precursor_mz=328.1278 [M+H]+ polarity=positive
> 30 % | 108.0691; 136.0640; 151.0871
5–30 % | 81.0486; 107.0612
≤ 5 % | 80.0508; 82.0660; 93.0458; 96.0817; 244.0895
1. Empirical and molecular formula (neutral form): C15H16F3N3O2
2. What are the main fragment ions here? 151.0871 C8H11N2O+
3. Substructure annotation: amide; benzene ring; pyrazole; aryl fluoride
4. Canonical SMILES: CC(C)c1cc(C(=O)Nc2cc(F)ccc2OC(F)F)nn1C
5. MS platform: Bruker timsTOF Pro 2
6. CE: 60 eV
7. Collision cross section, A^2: 250.6
